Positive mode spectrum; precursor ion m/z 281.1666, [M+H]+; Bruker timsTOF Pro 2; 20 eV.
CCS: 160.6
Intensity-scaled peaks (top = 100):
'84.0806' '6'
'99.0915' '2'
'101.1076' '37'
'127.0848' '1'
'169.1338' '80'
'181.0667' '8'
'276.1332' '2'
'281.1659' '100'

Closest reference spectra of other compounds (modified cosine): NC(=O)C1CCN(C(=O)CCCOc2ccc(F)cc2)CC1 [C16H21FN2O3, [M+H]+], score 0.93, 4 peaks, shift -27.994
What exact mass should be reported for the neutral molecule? 280.1587
What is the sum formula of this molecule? C15H21FN2O2
Assign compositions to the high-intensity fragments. 181.0667 C10H10FO2+; 169.1338 C9H17N2O+; 101.1076 C5H13N2+; 84.0806 C5H10N+
Output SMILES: NCC1CCN(C(=O)CCCOc2ccccc2F)C1
